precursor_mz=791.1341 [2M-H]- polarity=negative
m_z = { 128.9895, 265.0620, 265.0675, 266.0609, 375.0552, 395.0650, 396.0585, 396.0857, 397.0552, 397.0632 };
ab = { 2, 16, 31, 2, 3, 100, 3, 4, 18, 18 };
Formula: C18H18ClFN2O3S
Rdbe: 10
Smiles: O=C(Nc1ccc(S(=O)(=O)NC2CCCC2)cc1)c1ccc(Cl)cc1F
Name: 4-chloro-N-[4-(cyclopentylsulfamoyl)phenyl]-2-fluorobenzamide
Instrument: Bruker timsTOF Pro 2
Collision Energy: 20/40/60 eV combined
